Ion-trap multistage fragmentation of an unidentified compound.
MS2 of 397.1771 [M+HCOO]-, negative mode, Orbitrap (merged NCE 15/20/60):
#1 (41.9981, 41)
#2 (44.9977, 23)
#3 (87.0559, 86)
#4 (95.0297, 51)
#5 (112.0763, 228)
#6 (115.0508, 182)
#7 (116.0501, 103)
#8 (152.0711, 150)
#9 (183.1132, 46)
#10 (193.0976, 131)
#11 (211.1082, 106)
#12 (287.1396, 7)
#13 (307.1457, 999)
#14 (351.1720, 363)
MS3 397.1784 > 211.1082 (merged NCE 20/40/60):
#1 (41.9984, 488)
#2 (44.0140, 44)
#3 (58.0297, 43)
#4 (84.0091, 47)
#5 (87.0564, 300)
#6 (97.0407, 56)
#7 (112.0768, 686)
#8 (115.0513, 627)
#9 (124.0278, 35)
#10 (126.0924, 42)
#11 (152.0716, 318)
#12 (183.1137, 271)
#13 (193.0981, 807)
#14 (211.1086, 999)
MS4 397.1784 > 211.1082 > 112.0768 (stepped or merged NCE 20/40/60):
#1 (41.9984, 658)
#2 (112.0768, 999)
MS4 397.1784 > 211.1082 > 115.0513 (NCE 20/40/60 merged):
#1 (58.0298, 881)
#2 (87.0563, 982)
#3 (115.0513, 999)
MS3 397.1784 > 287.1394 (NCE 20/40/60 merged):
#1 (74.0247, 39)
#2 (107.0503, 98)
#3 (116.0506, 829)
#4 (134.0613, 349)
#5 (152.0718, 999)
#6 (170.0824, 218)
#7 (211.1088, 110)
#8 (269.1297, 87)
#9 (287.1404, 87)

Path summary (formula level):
C19H26FN2O6- -(C9H11FO3)-> C10H15N2O3- -(C4H5NO2)-> C6H10NO-
C19H26FN2O6- -(C9H11FO3)-> C10H15N2O3- -(C6H8O)-> C4H7N2O2-
C19H26FN2O6- -(C3H7FO3)-> C16H19N2O3-
{"formula": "C18H25FN2O4", "smiles": "CC(O)C(NC(=O)C1CCCC1)C(=O)NCC(O)c1ccccc1F"}
